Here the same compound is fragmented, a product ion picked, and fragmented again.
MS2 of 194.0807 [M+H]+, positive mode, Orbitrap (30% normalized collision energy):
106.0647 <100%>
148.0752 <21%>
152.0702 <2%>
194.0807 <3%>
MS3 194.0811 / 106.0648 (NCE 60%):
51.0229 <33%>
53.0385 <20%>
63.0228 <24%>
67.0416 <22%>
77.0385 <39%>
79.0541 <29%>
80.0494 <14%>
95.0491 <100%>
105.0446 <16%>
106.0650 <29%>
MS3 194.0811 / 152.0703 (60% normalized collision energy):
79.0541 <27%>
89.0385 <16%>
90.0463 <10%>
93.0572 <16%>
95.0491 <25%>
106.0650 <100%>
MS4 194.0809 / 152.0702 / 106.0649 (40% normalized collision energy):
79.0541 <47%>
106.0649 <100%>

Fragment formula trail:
C10H12NO3+, minus C3H4O3 gives C7H8N+
C10H12NO3+, minus C2H2O gives C8H10NO2+, minus CH2O2 gives C7H8N+
{"formula": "C10H11NO3", "class": "Benzenoids > Benzene and substituted derivatives", "name": "actarit", "smiles": "CC(=O)Nc1ccc(CC(=O)O)cc1"}
